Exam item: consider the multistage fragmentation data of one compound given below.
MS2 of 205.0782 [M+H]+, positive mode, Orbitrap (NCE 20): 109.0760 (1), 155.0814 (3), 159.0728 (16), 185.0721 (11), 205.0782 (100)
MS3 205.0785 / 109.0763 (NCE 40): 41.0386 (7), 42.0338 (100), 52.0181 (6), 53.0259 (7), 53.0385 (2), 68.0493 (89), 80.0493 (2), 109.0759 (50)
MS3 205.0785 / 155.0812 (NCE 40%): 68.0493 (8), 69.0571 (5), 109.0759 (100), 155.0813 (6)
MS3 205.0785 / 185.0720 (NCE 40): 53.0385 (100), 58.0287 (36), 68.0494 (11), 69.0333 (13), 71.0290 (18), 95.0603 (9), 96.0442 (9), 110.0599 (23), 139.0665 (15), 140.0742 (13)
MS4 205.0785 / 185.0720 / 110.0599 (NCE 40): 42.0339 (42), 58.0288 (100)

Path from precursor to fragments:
C8H11F2N2O2+, minus C2H2F2O2 gives C6H9N2+
C8H11F2N2O2+, minus CF2 gives C7H11N2O2+
C8H11F2N2O2+, minus FH gives C8H10FN2O2+
Question: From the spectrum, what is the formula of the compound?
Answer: C8H10F2N2O2
Question: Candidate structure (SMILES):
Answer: Cc1nn(C(F)F)c(C)c1CC(=O)O
